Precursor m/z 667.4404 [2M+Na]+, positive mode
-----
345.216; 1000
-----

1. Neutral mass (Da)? 322.2256
2. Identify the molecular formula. C18H30N2O3
3. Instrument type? Bruker timsTOF Pro 2
4. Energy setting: 20 eV
5. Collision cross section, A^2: 259.9
